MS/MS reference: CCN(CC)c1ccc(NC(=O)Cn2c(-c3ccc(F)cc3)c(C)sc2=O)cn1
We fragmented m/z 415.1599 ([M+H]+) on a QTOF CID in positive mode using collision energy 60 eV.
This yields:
Tall (> 30 %): 194.0439 | Medium (5–30 %): 122.0715 / 123.0606 / 133.0451 / 134.0522 / 136.0872 / 150.1029 / 152.0093 / 166.0249 / 167.0329 / 196.0405 | Short (≤ 5 %): 162.0696 / 178.0971 / 222.0385
